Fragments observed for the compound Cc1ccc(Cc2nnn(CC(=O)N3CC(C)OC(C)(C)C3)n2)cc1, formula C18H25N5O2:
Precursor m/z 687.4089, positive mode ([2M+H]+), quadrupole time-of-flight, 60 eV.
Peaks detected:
large, >30%	344.209 [C18H26N5O2+]	301.191	213.136	170.118 [C9H16NO2+]	159.090	142.123 [C8H16NO+]	105.072 [C8H9+]
CCS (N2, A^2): 279.4
